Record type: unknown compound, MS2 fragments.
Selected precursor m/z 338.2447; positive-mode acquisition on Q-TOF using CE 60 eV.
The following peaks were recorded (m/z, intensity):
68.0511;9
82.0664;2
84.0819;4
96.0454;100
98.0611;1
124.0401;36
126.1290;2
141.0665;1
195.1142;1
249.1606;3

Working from [M+H]+: M = 338.2447 - 1.0073 = 337.2374 Da.
10 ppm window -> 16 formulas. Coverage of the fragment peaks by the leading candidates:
C11H31N9OS +0.6 ppm, 14%
C18H31N3O3 +2.6 ppm, 100%
C16H28FN7 -4.7 ppm, 74%
C13H32ClN7O +5.2 ppm, 30%
C23H31NO -9.3 ppm, 74%
Peak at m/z 124.0401: consistent with C6H6NO2+ from C18H31N3O3, impossible for C16H28FN7.
We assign C18H31N3O3, which fits the MS/MS peaks best (+2.6 ppm; RDBE = 5).
Fragments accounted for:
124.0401 C6H6NO2+, loss of C12H26N2O
96.0454 C5H6NO+, loss of C13H26N2O2
84.0819 C5H10N+, loss of C13H22N2O3
68.0511 C4H6N+, loss of C14H26N2O3
Rough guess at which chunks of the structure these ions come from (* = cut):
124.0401 *C(=O)c1oc(C)nc1C
96.0454 *c1oc(C)nc1C
Verdict: 1-[4-(2,4-dimethyl-1,3-oxazole-5-carbonyl)-2,5-diethylpiperazin-1-yl]-2-methylpropan-2-ol, formula C18H31N3O3, SMILES CCC1CN(C(=O)c2oc(C)nc2C)C(CC)CN1CC(C)(C)O.
